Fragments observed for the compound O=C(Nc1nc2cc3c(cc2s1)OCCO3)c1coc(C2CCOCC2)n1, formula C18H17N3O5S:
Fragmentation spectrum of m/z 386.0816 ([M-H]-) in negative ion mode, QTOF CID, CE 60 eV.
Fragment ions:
strong (>30%): 149.989 188.999 216.994 220.073 242.093 273.056 274.065 302.063 330.056
medium (5-30%): 135.987 178.992 301.055
